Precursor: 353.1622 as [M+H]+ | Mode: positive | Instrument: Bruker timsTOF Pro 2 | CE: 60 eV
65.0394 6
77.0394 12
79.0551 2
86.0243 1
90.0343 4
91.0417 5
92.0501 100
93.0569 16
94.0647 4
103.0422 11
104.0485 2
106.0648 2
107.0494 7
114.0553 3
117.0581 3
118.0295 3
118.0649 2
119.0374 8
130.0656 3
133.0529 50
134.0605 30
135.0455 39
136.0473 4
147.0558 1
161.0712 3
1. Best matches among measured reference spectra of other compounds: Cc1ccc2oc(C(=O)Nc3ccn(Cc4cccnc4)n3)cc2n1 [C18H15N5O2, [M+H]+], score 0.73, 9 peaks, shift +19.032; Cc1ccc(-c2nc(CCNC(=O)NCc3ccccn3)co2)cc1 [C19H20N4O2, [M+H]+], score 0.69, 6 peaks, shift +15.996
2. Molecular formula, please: C19H20N4O3
3. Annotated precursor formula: C19H21N4O3+
4. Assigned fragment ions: 134.0605 C8H8NO+, 92.0501 C6H6N+, 77.0394 C6H5+
5. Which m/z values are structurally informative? 77.0394 = phenyl
6. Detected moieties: methoxy, benzene ring, pyridine, pyrrolidine
7. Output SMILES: c1(-c2ccc(OC)cc2)nnc(N2CCC(OCc3cccnc3)C2)o1
